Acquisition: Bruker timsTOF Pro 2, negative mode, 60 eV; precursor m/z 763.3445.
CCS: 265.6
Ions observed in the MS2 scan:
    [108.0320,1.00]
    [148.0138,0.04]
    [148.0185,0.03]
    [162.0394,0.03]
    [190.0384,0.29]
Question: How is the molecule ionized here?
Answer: [2M-H]-
Question: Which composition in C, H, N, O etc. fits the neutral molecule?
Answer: C19H22N6O3
Question: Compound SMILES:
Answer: COc1cccc(C2CCN(C(=O)CCc3nc(-c4nnc[nH]4)no3)CC2)c1
Question: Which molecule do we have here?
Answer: 1-[4-(3-methoxyphenyl)piperidin-1-yl]-3-[3-(4H-1,2,4-triazol-3-yl)-1,2,4-oxadiazol-5-yl]propan-1-one
